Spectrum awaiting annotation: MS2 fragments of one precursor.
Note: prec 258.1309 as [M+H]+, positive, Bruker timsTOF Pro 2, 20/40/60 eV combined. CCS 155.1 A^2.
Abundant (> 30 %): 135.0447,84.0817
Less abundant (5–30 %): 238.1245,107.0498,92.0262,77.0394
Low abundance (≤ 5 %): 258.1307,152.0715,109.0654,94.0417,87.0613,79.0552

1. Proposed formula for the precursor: C13H18F2NO2+
2. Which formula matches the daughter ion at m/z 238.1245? C13H17FNO2+
3. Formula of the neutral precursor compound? C13H17F2NO2
4. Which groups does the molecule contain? amide, methoxy, benzene ring
5. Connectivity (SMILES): CC(F)(F)CCCNC(=O)c1cccc(OC)c1
